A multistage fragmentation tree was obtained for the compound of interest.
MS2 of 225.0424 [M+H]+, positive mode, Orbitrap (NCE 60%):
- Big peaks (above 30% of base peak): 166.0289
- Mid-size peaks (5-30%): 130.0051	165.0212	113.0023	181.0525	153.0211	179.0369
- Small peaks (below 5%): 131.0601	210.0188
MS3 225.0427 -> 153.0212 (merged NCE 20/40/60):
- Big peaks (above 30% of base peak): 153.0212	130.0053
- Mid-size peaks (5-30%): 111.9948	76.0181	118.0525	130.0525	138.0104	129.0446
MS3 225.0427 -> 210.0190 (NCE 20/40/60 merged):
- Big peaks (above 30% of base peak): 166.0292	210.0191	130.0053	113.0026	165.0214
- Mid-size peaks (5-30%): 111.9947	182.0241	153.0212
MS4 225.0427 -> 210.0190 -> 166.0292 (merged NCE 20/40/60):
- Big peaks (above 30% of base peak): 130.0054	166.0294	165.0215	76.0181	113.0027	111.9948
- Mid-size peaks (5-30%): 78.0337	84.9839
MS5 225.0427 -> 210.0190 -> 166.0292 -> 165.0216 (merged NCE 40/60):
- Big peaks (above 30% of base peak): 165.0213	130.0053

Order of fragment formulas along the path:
C10H10ClN2O2+ -(C3H4O2)-> C7H6ClN2+
C10H10ClN2O2+ -(CH3)-> C9H7ClN2O2+ -(CO2)-> C8H7ClN2+ -(H)-> C8H6ClN2+
1. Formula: C10H9ClN2O2
2. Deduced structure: CCc1nc2ccc(Cl)cn2c1C(=O)O
